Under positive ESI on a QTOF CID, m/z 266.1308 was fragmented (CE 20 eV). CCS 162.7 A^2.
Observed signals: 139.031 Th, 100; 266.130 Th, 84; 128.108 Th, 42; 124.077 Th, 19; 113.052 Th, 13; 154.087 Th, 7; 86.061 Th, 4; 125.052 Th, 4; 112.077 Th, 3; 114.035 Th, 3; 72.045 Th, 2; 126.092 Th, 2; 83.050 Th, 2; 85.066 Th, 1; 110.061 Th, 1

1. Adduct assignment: [M+H]+
2. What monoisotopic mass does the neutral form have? 265.1227
3. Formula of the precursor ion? C13H17FN3O2+
4. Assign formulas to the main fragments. 139.031 C6H4FN2O+; 128.108 C7H14NO+; 113.052 C5H6FN2+
5. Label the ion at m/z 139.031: C6H4FN2O+
6. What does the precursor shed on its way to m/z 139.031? C7H13NO
7. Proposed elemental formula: C13H16FN3O2
8. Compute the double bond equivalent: 7
9. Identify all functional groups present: urea, pyridine, morpholine, aryl fluoride
10. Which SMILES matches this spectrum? O=C(Nc1ccncc1F)N1CCOCC1C1CC1
